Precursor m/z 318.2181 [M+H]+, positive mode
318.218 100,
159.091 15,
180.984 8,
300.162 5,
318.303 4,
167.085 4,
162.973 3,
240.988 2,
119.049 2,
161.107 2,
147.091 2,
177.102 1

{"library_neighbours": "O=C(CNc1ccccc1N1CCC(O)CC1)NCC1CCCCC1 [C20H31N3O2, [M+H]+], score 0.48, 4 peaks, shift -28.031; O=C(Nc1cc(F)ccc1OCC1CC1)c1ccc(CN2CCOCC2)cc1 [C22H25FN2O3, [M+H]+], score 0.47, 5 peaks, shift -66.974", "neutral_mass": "317.2103", "formula": "C18H27N3O2", "fragments": "159.091 C10H11N2+", "rdbe": "7", "smiles": "CCCCC1CCC(c2nc(C#N)c(N3CCOCC3)o2)CC1", "instrument": "Orbitrap ID-X", "collision_energy": "NCE 20"}
